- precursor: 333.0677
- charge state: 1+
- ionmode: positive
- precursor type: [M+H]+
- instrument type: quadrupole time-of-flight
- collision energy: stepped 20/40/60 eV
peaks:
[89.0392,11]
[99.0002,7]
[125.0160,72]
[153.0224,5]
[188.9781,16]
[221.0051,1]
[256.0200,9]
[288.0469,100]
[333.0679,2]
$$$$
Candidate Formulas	C20H13O3P (+0.6 ppm), C13H17ClN2O4S (+2.0 ppm), C11H10F6N2O3 (+2.6 ppm); 102 CHNOPSFCl formulas within 10 ppm
Formula	C13H17ClN2O4S
Fragments	288.0469 C12H15ClNO3S+, 188.9781 C7H6ClO2S+, 125.0160 C7H6Cl+
Neutral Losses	CH3NO (formamide (or NH3 + CO)) to 288.0469
Diagnostic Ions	125.0160 = chlorobenzyl
Smiles	COC1CC(C(N)=O)N(S(=O)(=O)c2cccc(C)c2Cl)C1
